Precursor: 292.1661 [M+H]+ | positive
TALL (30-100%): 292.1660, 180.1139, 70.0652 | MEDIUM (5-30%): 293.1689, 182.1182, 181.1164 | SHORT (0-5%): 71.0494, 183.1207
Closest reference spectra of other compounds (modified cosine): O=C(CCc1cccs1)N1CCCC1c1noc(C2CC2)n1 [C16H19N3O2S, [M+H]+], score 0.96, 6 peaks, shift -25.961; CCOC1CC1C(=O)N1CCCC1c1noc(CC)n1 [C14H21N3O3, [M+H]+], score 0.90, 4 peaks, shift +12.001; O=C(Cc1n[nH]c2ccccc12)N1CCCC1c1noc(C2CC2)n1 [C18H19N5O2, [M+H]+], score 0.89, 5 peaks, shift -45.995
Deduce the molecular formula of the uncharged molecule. C15H21N3O3
Annotate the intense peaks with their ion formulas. 182.1182 C10H16NO2+, 180.1139 C9H14N3O+, 71.0494 C4H7O+, 70.0652 C4H8N+
Predicted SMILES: O=C(CC1CCCO1)N1CCCC1c1noc(C2CC2)n1
Instrument: Bruker timsTOF Pro 2
Energy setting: 20 eV
CCS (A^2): 167.9
